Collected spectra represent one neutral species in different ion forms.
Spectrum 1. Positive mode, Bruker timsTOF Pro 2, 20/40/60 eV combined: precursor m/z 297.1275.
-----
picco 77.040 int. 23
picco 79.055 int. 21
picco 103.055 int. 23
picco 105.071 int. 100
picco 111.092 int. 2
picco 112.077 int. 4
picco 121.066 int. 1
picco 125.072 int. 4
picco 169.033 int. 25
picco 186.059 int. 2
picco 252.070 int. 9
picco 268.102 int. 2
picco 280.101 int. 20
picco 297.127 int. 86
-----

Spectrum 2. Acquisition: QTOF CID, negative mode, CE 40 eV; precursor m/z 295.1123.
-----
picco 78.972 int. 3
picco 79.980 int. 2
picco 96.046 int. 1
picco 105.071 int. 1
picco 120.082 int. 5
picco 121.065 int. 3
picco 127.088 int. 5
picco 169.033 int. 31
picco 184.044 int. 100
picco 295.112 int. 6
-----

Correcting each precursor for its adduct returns 296.1202 from 297.1275 as [M+H]+; 296.1196 from 295.1123 as [M-H]-.
Q: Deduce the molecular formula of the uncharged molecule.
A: C14H20N2O3S
Q: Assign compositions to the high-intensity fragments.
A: from the [M+H]+ precursor, 169.033 C8H9O2S+; 105.071 C8H9+; 103.055 C8H7+; 79.055 C6H7+; 77.040 C6H5+
Q: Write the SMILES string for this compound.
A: CCc1ccccc1S(=O)(=O)NC1CCNC(=O)CC1
